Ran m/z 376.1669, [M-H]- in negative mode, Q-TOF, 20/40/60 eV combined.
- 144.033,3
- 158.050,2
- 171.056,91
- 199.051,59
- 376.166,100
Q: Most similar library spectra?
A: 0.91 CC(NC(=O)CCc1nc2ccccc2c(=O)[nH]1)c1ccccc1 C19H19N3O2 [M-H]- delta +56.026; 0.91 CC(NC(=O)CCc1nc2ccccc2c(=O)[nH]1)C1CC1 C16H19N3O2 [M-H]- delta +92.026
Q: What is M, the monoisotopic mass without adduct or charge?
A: 377.1739
Q: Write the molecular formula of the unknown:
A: C22H23N3O3
Q: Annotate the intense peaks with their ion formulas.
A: 199.051 C11H7N2O2-, 171.056 C10H7N2O-
Q: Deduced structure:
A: COc1cccc(C2CCCN2C(=O)CCc2nc3ccccc3c(=O)[nH]2)c1
Q: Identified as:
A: 2-{3-[2-(3-methoxyphenyl)pyrrolidin-1-yl]-3-oxopropyl}-3,4-dihydroquinazolin-4-one
